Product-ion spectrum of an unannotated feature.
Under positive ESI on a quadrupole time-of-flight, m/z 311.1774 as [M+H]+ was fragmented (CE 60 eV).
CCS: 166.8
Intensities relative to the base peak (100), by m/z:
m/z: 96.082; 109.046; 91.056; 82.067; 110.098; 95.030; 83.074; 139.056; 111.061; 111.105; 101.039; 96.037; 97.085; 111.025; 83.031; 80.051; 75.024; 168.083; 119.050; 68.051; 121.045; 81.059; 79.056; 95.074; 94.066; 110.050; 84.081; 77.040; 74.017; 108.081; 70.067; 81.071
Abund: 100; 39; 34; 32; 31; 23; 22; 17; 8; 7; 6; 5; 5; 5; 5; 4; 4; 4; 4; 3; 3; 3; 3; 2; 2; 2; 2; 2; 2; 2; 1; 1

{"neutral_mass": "310.1693", "precursor_ion": "C16H24FN2O3+", "fragments": "110.098 C7H12N+, 109.046 C7H6F+, 96.082 C6H10N+, 95.030 C6H4F+, 82.067 C5H8N+", "diagnostic_ions": "109.046 = fluorobenzyl", "formula": "C16H23FN2O3", "rdbe": "6", "groups": "carboxylic acid; tertiary amine; benzene ring; piperidine; aryl fluoride", "smiles": "CN(CC(=O)O)C1CCN(CCOc2ccccc2F)CC1", "name": "2-({1-[2-(2-fluorophenoxy)ethyl]piperidin-4-yl}(methyl)amino)acetic acid"}
